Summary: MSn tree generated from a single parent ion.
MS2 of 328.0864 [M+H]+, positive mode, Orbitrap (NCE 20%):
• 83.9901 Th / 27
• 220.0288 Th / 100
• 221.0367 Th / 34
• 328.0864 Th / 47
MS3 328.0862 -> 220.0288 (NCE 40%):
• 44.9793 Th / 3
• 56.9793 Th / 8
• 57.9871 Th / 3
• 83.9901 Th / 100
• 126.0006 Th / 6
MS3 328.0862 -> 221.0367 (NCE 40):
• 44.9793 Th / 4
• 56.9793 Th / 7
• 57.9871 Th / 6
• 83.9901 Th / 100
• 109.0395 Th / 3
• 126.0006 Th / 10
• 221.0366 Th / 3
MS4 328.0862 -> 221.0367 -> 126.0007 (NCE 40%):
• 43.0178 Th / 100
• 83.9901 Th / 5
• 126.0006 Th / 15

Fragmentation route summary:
C15H14N5O2S+ -(C7H8O)-> C8H6N5OS+
C15H14N5O2S+ -(C7H7O)-> C8H7N5OS+
Question: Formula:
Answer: C15H13N5O2S
Question: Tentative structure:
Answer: c1cc(OCc2nnc3sc(-c4cc(C)on4)nn23)ccc1C
